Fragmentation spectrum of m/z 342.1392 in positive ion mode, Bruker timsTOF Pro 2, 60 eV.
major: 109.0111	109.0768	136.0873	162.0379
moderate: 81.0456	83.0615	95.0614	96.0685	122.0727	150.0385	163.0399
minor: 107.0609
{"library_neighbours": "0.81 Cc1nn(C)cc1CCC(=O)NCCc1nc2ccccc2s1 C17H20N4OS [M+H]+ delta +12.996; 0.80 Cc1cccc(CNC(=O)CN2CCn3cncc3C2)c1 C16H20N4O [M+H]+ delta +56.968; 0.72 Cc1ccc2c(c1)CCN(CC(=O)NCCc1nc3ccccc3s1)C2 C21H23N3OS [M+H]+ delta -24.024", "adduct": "[M+H]+", "candidate_formulas": "C14H26ClFNO3P (-1.1 ppm), C17H19N5OS (+2.6 ppm), C10H21F5N3O2P (+8.1 ppm); 55 CHNOPSFCl formulas within 10 ppm", "formula": "C17H19N5OS", "fragments": "162.0379 C9H8NS+; 150.0385 C8H8NS+; 136.0873 C7H10N3+; 122.0727 C6H8N3+; 109.0768 C6H9N2+; 95.0614 C5H7N2+; 83.0615 C4H7N2+; 81.0456 C4H5N2+", "smiles": "O=C(CN1CCn2cncc2C1)NCCc1nc2ccccc2s1"}
